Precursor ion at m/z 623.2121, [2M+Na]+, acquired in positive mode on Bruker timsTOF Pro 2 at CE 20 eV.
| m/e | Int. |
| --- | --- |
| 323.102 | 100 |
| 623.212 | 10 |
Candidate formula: C16H16N2O4
